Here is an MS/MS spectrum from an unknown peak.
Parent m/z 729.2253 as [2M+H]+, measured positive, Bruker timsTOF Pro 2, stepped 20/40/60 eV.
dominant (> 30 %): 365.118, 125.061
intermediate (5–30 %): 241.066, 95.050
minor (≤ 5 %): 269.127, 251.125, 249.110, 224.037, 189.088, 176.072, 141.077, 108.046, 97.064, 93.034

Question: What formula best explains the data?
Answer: C17H20N2O5S
Question: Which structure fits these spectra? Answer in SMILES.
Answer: COCC(NS(=O)(=O)c1ccc2c(c1)CCCC(=O)N2)c1ccco1
